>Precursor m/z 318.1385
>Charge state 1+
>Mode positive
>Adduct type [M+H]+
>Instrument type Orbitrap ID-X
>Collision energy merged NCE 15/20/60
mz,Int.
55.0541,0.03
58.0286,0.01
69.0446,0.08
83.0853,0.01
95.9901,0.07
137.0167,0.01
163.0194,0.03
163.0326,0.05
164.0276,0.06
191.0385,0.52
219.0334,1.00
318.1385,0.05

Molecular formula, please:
C15H19N5OS
Functional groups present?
amide, thioether, pyrazole
In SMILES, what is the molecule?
O=C(CSc1ccc(-n2cccn2)nn1)NC1CCCCC1
